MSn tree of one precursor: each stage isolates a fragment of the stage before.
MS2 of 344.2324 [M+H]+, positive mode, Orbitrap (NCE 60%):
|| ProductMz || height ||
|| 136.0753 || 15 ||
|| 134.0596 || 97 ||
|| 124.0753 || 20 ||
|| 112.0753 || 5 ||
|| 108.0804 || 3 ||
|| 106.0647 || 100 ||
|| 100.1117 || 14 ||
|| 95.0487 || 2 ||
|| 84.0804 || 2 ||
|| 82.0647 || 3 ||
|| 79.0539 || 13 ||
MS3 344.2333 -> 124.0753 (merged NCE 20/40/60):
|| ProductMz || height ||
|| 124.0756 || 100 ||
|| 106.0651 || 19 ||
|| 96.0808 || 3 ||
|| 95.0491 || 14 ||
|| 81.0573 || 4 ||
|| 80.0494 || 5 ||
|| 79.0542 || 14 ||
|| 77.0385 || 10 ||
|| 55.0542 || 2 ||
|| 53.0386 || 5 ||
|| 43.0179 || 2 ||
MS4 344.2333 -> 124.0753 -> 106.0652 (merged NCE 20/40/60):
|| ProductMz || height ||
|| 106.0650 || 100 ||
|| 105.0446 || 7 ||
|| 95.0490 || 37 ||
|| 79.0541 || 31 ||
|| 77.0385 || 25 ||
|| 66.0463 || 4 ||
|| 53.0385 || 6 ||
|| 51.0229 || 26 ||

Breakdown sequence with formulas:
C20H30N3O2+ -(C13H20N2O)-> C7H10NO+ -(H2O)-> C7H8N+
{"formula": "C20H29N3O2", "smiles": "Cc1ccc(C(=O)N2CCC(C(=O)N3CCC(C)CC3)CC2)c(C)n1"}
